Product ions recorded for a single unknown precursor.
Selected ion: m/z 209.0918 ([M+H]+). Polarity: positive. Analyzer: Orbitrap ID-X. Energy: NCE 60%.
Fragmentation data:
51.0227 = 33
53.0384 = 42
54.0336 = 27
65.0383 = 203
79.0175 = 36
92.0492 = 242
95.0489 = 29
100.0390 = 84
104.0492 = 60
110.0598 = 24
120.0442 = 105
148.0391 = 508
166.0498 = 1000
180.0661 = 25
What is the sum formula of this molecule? C10H12N2O3
2D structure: c1(C(=O)OC)c[nH]c2c(c1=O)CNCC2
